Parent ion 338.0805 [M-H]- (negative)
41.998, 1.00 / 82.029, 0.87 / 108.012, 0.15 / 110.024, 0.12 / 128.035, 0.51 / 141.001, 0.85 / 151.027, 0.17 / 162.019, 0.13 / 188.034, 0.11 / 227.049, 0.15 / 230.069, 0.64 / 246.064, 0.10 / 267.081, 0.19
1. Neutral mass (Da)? 339.0889
2. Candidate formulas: C14H17N3O5S (-3.3 ppm), C18H17N3S2 (+4.1 ppm), C10H18F5N3S2 (+4.6 ppm); 45 CHNOPSFCl formulas within 5 ppm
3. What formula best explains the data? C14H17N3O5S
4. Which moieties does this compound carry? amide; imide; sulfonamide; benzene ring
5. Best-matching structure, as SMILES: CN(C)S(=O)(=O)c1ccc(C(=O)NC2CCC(=O)NC2=O)cc1
6. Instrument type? Orbitrap ID-X
7. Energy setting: 45% (normalized)
